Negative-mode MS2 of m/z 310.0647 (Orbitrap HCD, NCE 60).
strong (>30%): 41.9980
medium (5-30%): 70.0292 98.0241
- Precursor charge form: [M-H]-
- Monoisotopic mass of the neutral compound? 311.0724
- Report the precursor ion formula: C15H14ClFNO3-
- Annotate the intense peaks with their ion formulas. 98.0241 C4H4NO2-, 70.0292 C3H4NO-, 41.9980 CNO-
- What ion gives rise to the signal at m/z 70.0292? C3H4NO-
- Neutral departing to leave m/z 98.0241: C11H10ClFO
- Which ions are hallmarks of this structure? 41.9980 = cyanate
- So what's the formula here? C15H15ClFNO3
- Rings/DBs: 8
- Notes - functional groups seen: amide; alcohol; benzene ring; furan; aryl fluoride; aryl chloride
- Structure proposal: c1cc(F)c(C(=O)NCC(C)(O)Cc2ccco2)c(Cl)c1
